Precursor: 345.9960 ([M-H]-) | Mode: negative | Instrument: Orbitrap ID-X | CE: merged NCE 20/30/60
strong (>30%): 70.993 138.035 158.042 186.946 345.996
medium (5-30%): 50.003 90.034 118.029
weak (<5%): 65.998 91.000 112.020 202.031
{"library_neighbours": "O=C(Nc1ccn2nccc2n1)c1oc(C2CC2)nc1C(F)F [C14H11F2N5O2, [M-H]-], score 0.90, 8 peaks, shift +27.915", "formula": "C13H9Cl2F2N3O2", "fragments": "186.946 C6HCl2N2O-; 118.029 C7H4NO-; 112.020 C5H3FNO-; 90.034 C6H4N-", "smiles": "c1c(Cl)cnc(NC(=O)c2oc(C3CC3)nc2C(F)F)c1Cl"}
